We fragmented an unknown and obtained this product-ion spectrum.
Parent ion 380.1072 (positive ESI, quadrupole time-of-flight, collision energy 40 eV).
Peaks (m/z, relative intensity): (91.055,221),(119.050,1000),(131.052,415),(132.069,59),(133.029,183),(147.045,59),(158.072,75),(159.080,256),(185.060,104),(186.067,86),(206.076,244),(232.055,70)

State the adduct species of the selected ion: [M+H]+. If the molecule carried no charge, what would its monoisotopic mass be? 379.0991. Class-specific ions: 91.055 = benzyl/tropylium. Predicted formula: C20H17N3O3S. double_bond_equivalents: 14. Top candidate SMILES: O1C(=O)c2ccccc2CC1C(=O)Nc1c(SC)cnn1-c1ccccc1.
